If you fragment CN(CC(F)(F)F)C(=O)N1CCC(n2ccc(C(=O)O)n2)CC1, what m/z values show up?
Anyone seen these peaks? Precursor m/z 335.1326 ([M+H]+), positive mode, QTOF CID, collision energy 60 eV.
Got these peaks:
[90.0354,100]
[95.0246,51]
[106.0652,2] C7H8N+
[110.0600,3] C6H8NO+
[121.0398,5] C6H5N2O+
[125.0350,3] C5H5N2O2+
[140.0325,76] C4H5F3NO+
[204.0780,2]
